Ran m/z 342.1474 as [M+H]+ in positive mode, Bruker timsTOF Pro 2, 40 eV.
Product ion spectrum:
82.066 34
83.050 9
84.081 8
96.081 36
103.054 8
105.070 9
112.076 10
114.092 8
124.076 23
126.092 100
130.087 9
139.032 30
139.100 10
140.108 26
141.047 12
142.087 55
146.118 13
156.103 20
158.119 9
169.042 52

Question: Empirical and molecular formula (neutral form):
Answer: C17H24ClNO4
Question: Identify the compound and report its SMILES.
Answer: COCC1(CO)CCN(C(=O)COc2cc(C)c(Cl)c(C)c2)C1
